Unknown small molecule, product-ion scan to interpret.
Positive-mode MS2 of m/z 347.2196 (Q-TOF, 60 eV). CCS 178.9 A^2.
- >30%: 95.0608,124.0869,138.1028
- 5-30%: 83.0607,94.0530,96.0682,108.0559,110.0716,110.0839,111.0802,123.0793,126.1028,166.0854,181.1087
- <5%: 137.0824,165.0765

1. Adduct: [M+H]+
2. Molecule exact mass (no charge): 346.2117
3. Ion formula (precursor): C17H27N6O2+
4. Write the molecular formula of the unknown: C17H26N6O2
5. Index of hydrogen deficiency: 8
6. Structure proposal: CN(C)c1ncc(CNC(=O)C2CCCOC2c2cnn(C)c2)n1C
